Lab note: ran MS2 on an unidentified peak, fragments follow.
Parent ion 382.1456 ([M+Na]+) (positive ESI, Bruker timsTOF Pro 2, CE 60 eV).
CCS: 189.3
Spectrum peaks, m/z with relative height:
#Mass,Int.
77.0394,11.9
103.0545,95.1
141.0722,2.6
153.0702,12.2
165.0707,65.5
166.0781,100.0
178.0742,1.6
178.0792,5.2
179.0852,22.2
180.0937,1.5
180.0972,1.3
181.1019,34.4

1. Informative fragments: 77.0394 = phenyl
2. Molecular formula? C20H25NO3S
3. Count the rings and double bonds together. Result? 9
4. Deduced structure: CC(C)CS(=O)(=O)CC(=O)NC(C)(c1ccccc1)c1ccccc1
